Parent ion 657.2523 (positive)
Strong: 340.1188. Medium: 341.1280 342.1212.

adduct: [2M+Na]+
formula: C15H19N5OS
instrument: Bruker timsTOF Pro 2
collision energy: 40 eV
ccs: 242.7
